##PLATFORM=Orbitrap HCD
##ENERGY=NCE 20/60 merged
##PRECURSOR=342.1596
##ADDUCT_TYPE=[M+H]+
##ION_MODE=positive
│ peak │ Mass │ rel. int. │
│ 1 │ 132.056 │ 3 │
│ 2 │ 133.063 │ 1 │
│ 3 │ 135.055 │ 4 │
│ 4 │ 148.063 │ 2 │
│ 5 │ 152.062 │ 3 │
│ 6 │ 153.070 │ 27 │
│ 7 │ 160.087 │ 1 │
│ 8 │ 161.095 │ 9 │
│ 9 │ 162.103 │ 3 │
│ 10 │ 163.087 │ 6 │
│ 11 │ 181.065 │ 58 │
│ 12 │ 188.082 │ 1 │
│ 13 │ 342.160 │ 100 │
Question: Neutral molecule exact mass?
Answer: 341.1528
Question: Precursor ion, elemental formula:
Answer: C22H20N3O+
Question: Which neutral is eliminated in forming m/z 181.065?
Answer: C9H11N3
Question: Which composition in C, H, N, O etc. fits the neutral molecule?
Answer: C22H19N3O
Question: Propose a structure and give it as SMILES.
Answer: CCn1cnc2cc(NC(=O)c3ccccc3-c3ccccc3)ccc21
Question: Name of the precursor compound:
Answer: N-(1-ethylbenzimidazol-5-yl)-2-phenylbenzamide
